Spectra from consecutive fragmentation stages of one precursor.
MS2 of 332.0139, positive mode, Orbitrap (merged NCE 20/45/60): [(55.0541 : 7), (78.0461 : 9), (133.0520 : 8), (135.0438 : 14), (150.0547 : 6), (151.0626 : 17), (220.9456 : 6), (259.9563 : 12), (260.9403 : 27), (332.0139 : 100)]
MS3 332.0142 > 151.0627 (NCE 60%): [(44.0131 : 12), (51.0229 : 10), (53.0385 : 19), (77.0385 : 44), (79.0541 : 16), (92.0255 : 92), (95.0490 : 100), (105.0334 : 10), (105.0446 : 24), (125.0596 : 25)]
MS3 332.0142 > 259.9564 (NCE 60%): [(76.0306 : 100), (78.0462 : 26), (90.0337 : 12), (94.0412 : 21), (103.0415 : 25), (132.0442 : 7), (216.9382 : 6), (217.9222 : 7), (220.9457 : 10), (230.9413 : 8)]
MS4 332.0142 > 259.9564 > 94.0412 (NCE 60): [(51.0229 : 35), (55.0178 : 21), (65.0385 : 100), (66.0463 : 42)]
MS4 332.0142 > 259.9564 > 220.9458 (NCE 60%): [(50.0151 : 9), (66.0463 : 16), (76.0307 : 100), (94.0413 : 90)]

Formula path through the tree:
C12H15INO2+ -(C4H6I)-> C8H9NO2+
C12H15INO2+ -(C4H8O)-> C8H7INO+ -(C2HN)-> C6H6IO+
- Determine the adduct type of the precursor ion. [M+H]+
- Give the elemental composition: C12H14INO2
- Structural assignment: C1OC(c2cccc(OC)c2I)=NC1(C)C
